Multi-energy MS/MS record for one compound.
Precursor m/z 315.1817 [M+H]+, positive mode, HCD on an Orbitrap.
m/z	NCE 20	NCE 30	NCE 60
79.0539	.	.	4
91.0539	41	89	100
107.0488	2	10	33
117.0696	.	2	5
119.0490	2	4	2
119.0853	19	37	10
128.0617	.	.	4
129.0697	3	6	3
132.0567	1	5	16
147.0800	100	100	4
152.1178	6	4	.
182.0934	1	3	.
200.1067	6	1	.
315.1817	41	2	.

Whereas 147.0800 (C10H11O+) is the most intense fragment under gentle conditions, 91.0539 (C7H7+) prevails under harsh ones.
FORMULA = C17H22N4O2
SMILES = c1ccc(OC2CC2)c(Cn2cc(CN3CCOCC3)nn2)c1
